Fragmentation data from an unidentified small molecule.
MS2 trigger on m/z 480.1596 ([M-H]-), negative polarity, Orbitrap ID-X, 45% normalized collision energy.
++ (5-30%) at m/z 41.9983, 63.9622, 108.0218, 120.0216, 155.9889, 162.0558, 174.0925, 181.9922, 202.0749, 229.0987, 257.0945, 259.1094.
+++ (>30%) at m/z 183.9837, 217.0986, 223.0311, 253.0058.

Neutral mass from [M-H]-: 480.1596 + 1.0073 = 481.1669 Da.
147 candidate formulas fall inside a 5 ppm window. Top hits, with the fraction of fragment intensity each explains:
C23H29F2N3O2S2 -0.1 ppm, 97%
C25H27N3O5S -0.6 ppm, 100%
C21H31F3NO4PS +1.1 ppm, 100%
C17H29ClFN7O4S -1.1 ppm, 100%
C20H28ClN7O3S +1.2 ppm, 100%
Parsimony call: C25H27N3O5S (-0.6 ppm, RDBE 14) beats C20H28ClN7O3S, which covers the fragments equally but needs more heteroatom kinds.
Going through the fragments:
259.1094 C14H15N2O3-, loss of C11H11NO2S
257.0945 C14H13N2O3-, loss of C11H13NO2S
229.0987 C13H13N2O2-, loss of C12H13NO3S
217.0986 C12H13N2O2-, loss of C13H13NO3S
181.9922 C7H4NO3S-, loss of C18H22N2O2
174.0925 C11H12NO-, loss of C14H14N2O4S
63.9622 O2S-, loss of C25H26N3O3
Suggested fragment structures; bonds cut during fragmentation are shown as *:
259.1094 *c1cc(-c2c(CC)noc2NC(C)=O)ccc1OC
257.0945 *c1cc(-c2c(CC)noc2NC(C)=O)ccc1OC
229.0987 *c1ccc(-c2c(CC)noc2NC(C)=O)cc1*
217.0986 *Nc1onc(CC)c1-c1ccc(OC)c(*)c1
The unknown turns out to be N-(3-ETHYL-4-{4-METHOXY-3-[(4-PHENYL-1,2,3,6-TETRAHYDROPYRIDIN-1-YL)SULFONYL]PHENYL}-1,2-OXAZOL-5-YL)ACETAMIDE; its formula is C25H27N3O5S and its SMILES is CCc1noc(NC(C)=O)c1-c1ccc(OC)c(S(=O)(=O)N2CC=C(c3ccccc3)CC2)c1.
